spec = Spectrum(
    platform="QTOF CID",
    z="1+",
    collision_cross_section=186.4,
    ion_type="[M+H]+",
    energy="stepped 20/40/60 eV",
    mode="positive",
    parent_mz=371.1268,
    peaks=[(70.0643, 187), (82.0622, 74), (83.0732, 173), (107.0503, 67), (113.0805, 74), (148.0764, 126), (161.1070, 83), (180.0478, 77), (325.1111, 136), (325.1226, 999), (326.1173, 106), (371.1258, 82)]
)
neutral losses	CH2O2 (formic acid (or H2O + CO)) to 325.1226
formula	C16H22N2O6S
smiles	c1(NC(C)=O)cc(S(=O)(=O)N2CCCC2(COC)C(=O)O)ccc1C
name	1-(3-acetamido-4-methylbenzenesulfonyl)-2-(methoxymethyl)pyrrolidine-2-carboxylic acid
